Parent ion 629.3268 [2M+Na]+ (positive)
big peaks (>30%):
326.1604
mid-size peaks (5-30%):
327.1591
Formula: C15H21N5O2. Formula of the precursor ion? C30H42N10NaO4+. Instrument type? Bruker timsTOF Pro 2. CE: 20 eV. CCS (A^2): 252.4.
